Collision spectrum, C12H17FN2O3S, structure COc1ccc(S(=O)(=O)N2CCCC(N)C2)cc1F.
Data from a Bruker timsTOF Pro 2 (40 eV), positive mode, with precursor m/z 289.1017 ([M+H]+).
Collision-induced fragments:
75.023 / 0.02
77.039 / 0.15
82.066 / 0.03
95.030 / 0.27
97.045 / 0.08
107.013 / 0.03
110.017 / 0.13
125.040 / 1.00
141.035 / 0.62
153.046 / 0.18
189.002 / 0.69
Ion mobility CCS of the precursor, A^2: 166.8
